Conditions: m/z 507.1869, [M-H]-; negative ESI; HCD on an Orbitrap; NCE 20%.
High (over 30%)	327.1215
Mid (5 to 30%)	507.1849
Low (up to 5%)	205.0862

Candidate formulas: C25H32O11 (-0.6 ppm), C19H42ClN2O5PS2 (-3.8 ppm), C17H30F2N10O2S2 (-4.1 ppm); 181 CHNOPSFCl formulas within 5 ppm
Which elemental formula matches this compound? C25H32O11
Chemical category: Diarylheptanoids / Linear diarylheptanoids
Origin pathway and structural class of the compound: Shikimates and Phenylpropanoids; Diarylheptanoids; Linear diarylheptanoids
Enter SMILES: c1cc(O)c(O)cc1CCC(CC(=O)CCc1ccc(O)c(O)c1)OC1OC(CO)C(O)C(O)C1O
Which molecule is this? Hirsutanonol5-O-glucoside
Reported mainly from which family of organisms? Betulaceae
